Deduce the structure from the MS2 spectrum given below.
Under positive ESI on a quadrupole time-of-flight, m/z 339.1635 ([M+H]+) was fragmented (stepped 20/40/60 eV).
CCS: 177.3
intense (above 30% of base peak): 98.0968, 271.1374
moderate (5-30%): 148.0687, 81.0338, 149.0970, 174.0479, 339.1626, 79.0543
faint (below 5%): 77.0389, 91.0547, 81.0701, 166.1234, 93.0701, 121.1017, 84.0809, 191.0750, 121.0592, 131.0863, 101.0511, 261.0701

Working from [M+H]+: M = 339.1635 - 1.0073 = 338.1562 Da.
Mass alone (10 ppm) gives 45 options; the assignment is C16H20F2N4O2, error +2.3 ppm, RDBE 8.
My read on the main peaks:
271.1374 C12H17F2N4O+, loss of C4H4O
174.0479 C6H6F2N3O+, loss of C10H15NO
148.0687 C5H8F2N3+, loss of C11H13NO2
98.0968 C6H12N+, loss of C10H9F2N3O2
91.0547 C7H7+, loss of C9H14F2N4O2
81.0701 C6H9+, loss of C10H12F2N4O2
81.0338 C5H5O+, loss of C11H16F2N4O
79.0543 C6H7+, loss of C10H14F2N4O2
77.0389 C6H5+, loss of C10H16F2N4O2
Substructures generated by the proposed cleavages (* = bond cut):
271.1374 *C1CCCCCN1C(=O)Nc1cnn(CC(F)F)c1
174.0479 *C(=O)Nc1cnn(CC(F)F)c1
148.0687 *Nc1cnn(CC(F)F)c1
98.0968 *C1CCCCCN1*
Confirmed: O=C(Nc1cnn(CC(F)F)c1)N1CCCCCC1c1ccco1 (C16H20F2N4O2).
